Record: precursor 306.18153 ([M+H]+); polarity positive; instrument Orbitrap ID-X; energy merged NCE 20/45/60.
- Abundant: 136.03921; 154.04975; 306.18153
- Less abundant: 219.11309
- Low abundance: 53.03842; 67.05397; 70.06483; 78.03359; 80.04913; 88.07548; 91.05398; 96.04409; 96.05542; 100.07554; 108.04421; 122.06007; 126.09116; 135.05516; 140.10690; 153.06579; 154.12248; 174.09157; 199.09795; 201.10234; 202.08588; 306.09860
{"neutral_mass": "305.1739", "precursor_ion": "C16H24N3O3+", "neutral_losses": "C4H9NO (morpholine) to 219.11309", "formula": "C16H23N3O3", "groups": "amide; tertiary amine; pyridine; morpholine", "name": "1-methyl-N-{[1-(morpholin-4-yl)cyclobutyl]methyl}-2-oxo-1,2-dihydropyridine-3-carboxamide", "smiles": "Cn1cccc(C(=O)NCC2(N3CCOCC3)CCC2)c1=O"}
